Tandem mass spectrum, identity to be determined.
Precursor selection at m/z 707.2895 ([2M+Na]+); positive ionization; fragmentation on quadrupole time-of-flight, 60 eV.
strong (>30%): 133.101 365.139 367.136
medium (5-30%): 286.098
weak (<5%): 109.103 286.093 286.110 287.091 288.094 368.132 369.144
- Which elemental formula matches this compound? C20H23ClN2O
- Report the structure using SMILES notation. Cc1cc(C)c(CNc2ccc(C(=O)NC3CC3)c(Cl)c2)c(C)c1
